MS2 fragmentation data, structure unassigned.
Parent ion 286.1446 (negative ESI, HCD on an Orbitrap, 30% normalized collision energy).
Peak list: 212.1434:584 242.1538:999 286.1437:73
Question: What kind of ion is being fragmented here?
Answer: [M-H]-
Question: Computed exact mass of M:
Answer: 287.1521
Question: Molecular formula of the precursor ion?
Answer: C17H20NO3-
Question: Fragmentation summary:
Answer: 242.1538 C16H20NO-
Question: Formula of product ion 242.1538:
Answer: C16H20NO-
Question: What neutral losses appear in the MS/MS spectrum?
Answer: CO2 (carbon dioxide) to 242.1538
Question: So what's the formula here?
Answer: C17H21NO3
Question: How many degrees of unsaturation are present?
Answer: 8
Question: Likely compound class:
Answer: Indolyl carboxylic acids and derivatives
Question: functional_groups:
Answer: carboxylic acid, benzene ring, indole
Question: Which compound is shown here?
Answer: etodolac
Question: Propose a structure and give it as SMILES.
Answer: CCc1cccc2c3c([nH]c12)C(CC)(CC(=O)O)OCC3
